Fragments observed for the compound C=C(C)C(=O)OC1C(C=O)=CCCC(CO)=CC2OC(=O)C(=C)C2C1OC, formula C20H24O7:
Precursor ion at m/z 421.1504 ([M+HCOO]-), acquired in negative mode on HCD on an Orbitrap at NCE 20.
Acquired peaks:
(44.998,100) "CHO2-", (85.029,20) "C4H5O2-", (259.096,16) "C15H15O4-", (289.107,13) "C16H17O5-", (257.081,12) "C15H13O4-", (227.071,7) "C14H11O3-", (213.092,6) "C14H13O2-", (215.107,5) "C14H15O2-", (183.081,3) "C13H11O-", (155.086,3), (245.117,3) "C15H17O3-", (199.075,2) "C13H11O2-"
